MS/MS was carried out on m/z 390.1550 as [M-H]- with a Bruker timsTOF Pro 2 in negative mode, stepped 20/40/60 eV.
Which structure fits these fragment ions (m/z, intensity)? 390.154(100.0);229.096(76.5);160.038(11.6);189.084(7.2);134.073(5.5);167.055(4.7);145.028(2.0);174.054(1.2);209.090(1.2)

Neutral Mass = 391.1620
Precursor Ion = C19H19F3N5O-
Fragments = 229.096 C11H12F3N2-, 189.084 C11H10FN2-, 160.038 C7H5F3N-
Formula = C19H20F3N5O
Rdbe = 11
Groups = aniline nitrogen, urea, benzene ring, piperazine, pyrimidine, trifluoromethyl
Smiles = C1CC1c1ncc(NC(=O)N2CCN(c3ccc(C(F)(F)F)cc3)CC2)cn1
